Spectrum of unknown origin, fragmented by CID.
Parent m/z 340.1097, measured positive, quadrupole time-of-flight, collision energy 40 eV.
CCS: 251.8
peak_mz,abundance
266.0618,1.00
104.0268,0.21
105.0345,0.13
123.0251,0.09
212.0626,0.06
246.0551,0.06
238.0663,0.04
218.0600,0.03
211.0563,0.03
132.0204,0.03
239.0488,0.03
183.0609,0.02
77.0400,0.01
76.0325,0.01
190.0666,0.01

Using [M+H]+, the arithmetic 340.1097 - 1.0073 gives 339.1024 Da for M.
10 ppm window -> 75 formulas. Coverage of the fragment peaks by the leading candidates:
C11H14FN9OS -0.5 ppm, 99%
C9H16F2N7O3P +1.2 ppm, 99%
C18H14FN3O3 +1.5 ppm, 99%
C10H18FN5O5S +3.4 ppm, 99%
C12H15FN7O2P +4.5 ppm, 100%
Candidates C18H14FN3O3 and C12H15FN7O2P explain the spectrum equally; C18H14FN3O3 is correct (+1.5 ppm, RDBE 13).
With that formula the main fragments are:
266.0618 C16H9FNO2+, loss of C2H6N2O
246.0551 C16H8NO2+, loss of C2H7FN2O
238.0663 C15H9FNO+, loss of C3H6N2O2
218.0600 C15H8NO+, loss of C3H7FN2O2
Here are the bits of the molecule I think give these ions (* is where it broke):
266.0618 *C(=O)c1ccccc1-c1ncc(-c2ccccc2F)o1
246.0551 *C(=O)c1ccccc1-c1ncc(-c2ccccc2*)o1
238.0663 *c1ccccc1-c1ncc(-c2ccccc2F)o1
218.0600 *c1ccccc1-c1cnc(-c2ccccc2*)o1
Solution: 2-({2-[5-(2-fluorophenyl)-1,3-oxazol-2-yl]phenyl}formamido)acetamide (C18H14FN3O3), SMILES n1cc(-c2ccccc2F)oc1-c1ccccc1C(=O)NCC(N)=O.
